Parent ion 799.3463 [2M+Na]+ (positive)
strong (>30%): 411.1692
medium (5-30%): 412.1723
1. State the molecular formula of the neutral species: C24H24N2O3
2. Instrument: Bruker timsTOF Pro 2
3. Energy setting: 40 eV
4. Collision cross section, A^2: 286.2
